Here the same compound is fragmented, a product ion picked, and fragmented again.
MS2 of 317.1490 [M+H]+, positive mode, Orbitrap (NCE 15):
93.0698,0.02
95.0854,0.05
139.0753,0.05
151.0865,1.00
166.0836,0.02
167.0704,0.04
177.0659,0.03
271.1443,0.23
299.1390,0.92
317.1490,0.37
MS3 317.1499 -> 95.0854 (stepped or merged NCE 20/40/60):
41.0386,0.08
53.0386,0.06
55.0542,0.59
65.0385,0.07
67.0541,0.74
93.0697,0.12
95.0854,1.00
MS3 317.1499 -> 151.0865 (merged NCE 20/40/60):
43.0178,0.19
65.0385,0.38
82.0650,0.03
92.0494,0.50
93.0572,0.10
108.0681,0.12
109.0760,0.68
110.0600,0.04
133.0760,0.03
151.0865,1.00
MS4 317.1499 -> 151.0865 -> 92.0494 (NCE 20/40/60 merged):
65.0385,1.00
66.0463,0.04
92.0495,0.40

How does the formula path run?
C17H21N2O4+ -(C10H10N2O4)-> C7H11+
C17H21N2O4+ -(C9H10O3)-> C8H11N2O+ -(C2H5NO)-> C6H6N+
1. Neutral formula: C17H20N2O4
2. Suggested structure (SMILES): O=C(Nc1ccc(NC(C)=O)cc1)C1CC(C)=CCC1C(=O)O
